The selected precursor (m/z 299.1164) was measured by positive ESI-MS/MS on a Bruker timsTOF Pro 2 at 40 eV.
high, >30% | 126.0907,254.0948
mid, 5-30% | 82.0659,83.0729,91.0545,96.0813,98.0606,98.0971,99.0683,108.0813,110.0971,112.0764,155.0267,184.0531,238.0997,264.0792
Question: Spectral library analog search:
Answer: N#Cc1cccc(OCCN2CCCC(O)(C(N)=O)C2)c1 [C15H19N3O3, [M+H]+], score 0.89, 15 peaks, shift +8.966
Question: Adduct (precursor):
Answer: [M+H]+
Question: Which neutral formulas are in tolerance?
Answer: C14H19ClN2O3 (+2.4 ppm), C10H12F2N8O (-3.7 ppm), C13H24Cl2O3 (-3.8 ppm), C7H13F3N8O2 (-7.5 ppm); 38 CHNOPSFCl formulas within 10 ppm
Question: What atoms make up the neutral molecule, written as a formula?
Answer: C14H19ClN2O3
Question: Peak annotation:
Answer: 254.0948 C13H17ClNO2+; 184.0531 C9H11ClNO+; 126.0907 C7H12NO+
Question: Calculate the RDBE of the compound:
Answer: 6
Question: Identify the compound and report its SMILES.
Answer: NC(=O)C1(O)CCCN(CCOc2cccc(Cl)c2)C1
